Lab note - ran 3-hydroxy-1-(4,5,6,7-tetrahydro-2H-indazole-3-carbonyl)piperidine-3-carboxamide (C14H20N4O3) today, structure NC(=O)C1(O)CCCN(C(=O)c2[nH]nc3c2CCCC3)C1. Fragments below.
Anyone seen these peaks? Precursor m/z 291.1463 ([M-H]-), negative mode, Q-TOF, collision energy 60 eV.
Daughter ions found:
m/z: 66.033 | height: 3
m/z: 82.065 | height: 4 | annotation: C5H8N-
m/z: 91.030 | height: 21 | annotation: C5H3N2-
m/z: 93.045 | height: 4 | annotation: C5H5N2-
m/z: 107.062 | height: 7 | annotation: C6H7N2-
m/z: 119.063 | height: 10 | annotation: C7H7N2-
m/z: 121.041 | height: 4 | annotation: C6H5N2O-
m/z: 121.078 | height: 100 | annotation: C7H9N2-
m/z: 125.073 | height: 17 | annotation: C6H9N2O-
m/z: 131.048 | height: 3 | annotation: C4H7N2O3-
m/z: 147.075 | height: 2
m/z: 149.071 | height: 8 | annotation: C8H9N2O-
m/z: 161.073 | height: 3 | annotation: C9H9N2O-
m/z: 163.087 | height: 6 | annotation: C9H11N2O-
m/z: 176.083 | height: 4 | annotation: C9H10N3O-
m/z: 178.099 | height: 4 | annotation: C9H12N3O-
m/z: 186.104 | height: 3 | annotation: C11H12N3-
m/z: 191.118 | height: 3 | annotation: C11H15N2O-
m/z: 246.118 | height: 3
Collision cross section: 180.8
